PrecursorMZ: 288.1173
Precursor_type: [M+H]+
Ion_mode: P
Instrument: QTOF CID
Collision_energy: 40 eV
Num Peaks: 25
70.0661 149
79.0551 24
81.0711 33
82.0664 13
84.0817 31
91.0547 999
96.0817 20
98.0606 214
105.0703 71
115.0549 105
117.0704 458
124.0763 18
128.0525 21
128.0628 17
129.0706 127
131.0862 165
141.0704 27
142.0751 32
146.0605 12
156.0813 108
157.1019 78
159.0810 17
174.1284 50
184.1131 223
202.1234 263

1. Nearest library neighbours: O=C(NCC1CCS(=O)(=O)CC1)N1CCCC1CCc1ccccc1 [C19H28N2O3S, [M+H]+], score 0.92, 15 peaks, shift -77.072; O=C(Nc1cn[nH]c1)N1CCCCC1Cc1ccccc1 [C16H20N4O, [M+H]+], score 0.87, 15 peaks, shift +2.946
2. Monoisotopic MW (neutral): 287.1092
3. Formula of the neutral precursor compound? C15H17N3OS
4. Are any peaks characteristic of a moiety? 91.0547 = benzyl/tropylium; 70.0661 = pyrrolinium (proline/pyrrolidine immonium)
5. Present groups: amide; benzene ring; pyrrolidine
6. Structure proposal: O=C(c1cnns1)N1CCCC1CCc1ccccc1
